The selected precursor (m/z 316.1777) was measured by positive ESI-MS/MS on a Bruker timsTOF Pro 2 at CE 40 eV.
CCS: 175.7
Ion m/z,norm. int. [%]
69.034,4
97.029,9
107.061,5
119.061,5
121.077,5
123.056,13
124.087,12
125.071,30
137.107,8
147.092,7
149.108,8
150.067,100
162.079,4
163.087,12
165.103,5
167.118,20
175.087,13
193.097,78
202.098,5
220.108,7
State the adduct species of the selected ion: [M+H]+. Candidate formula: C16H21N5O2. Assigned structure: Cc1nnc(NC(=O)C2CCOC2c2nccn2CC)cc1C.
